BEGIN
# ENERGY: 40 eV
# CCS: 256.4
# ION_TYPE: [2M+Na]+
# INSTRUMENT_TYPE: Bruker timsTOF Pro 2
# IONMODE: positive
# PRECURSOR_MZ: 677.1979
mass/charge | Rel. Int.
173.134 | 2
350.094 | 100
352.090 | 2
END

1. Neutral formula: C17H17N3O2S
